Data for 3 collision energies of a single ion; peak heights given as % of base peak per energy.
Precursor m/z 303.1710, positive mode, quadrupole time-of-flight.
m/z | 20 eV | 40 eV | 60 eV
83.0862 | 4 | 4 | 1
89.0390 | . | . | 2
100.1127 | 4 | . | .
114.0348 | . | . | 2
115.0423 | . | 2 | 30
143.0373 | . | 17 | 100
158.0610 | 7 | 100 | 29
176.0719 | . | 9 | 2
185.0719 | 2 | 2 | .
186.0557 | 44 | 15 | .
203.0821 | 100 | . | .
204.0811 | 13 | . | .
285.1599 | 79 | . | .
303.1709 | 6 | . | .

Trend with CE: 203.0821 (C11H11N2O2+) dominant early, 143.0373 (C9H5NO+) dominant late.
Precursor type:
[M+H]+
Annotated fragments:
285.1599 C17H21N2O2+, 203.0821 C11H11N2O2+, 186.0557 C11H8NO2+, 158.0610 C10H8NO+, 143.0373 C9H5NO+, 115.0423 C8H5N+
Q: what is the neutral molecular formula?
C17H22N2O3
Inferred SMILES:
COc1nc(C(=O)NC(C)(C)C(C)(C)O)cc2ccccc12
